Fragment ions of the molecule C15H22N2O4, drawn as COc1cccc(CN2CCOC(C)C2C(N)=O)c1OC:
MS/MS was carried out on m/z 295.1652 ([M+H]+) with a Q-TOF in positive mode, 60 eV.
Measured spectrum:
77.0394 <5> "C6H5+", 78.0471 <4> "C6H6+", 91.0548 <45> "C7H7+", 105.0346 <3> "C7H5O+", 106.0418 <2> "C7H6O+", 135.0449 <100> "C8H7O2+", 136.0526 <56> "C8H8O2+"
